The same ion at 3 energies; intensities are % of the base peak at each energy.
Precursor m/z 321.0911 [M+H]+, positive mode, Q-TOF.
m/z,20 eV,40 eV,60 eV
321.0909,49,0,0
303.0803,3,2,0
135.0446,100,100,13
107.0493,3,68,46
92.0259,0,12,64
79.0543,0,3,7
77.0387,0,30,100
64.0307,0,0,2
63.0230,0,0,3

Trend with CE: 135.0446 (C8H7O2+) dominant early, 77.0387 (C6H5+) dominant late.
- Fragmentation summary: 135.0446 C8H7O2+; 107.0493 C7H7O+; 92.0259 C6H4O+; 77.0387 C6H5+
- Top-ranked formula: C15H16N2O4S
- 2D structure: CCc1nc(NC(=O)c2cccc(OC)c2)sc1C(=O)OC
